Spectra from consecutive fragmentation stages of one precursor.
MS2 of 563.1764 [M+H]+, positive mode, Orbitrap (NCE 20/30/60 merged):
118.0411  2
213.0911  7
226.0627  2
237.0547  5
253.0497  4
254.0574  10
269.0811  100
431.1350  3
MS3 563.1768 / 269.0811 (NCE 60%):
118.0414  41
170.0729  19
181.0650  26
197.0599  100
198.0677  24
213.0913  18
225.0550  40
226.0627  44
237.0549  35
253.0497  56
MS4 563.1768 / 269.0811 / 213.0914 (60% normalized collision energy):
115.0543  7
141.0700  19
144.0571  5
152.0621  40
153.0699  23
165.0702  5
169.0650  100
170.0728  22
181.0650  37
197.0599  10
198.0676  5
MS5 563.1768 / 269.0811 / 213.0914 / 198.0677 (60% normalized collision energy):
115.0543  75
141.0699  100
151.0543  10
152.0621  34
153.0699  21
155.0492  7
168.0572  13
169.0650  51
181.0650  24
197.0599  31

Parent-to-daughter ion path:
C27H31O13+, minus C11H18O9 gives C16H13O4+, minus C2O2 gives C14H13O2+, minus CH3 gives C13H10O2+
Molecular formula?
C27H30O13
Predicted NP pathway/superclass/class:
Shikimates and Phenylpropanoids; Isoflavonoids; Isoflavones
Annotation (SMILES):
C1(COC2OCC(O)(CO)C2O)OC(Oc2ccc3c(=O)c(-c4ccc(OC)cc4)coc3c2)C(O)C(O)C1O
What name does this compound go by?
4'-Methoxy-7-[6-O-D-apio-beta-D-furanosyl-beta-D-glucopyranosyloxy]isoflavone
